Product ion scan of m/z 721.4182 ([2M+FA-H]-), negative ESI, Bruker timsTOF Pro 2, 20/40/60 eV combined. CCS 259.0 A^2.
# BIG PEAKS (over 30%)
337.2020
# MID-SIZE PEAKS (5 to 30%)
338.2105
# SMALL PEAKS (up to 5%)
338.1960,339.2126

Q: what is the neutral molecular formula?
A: C20H26N4O
Q: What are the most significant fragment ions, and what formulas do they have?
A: 337.2020 C20H25N4O-
